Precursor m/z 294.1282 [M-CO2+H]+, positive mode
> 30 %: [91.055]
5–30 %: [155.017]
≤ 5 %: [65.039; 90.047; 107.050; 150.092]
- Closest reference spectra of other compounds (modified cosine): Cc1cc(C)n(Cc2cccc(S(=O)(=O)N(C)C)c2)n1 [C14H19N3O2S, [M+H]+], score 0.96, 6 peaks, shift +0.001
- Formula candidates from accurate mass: C10H22F2NO7P (+1.7 ppm), C15H19N3O4S (+3.3 ppm), C19H11N7 (+9.4 ppm); 69 CHNOPSFCl formulas within 10 ppm
- Composition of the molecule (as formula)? C15H19N3O4S
- Write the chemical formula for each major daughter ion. 155.017 C7H7O2S+; 91.055 C7H7+
- Translate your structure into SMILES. CC(C)Cn1cnc(S(=O)(=O)Nc2cccc(CC(=O)O)c2)c1
- MS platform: Bruker timsTOF Pro 2
- CE: 40 eV
- CCS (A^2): 169.4
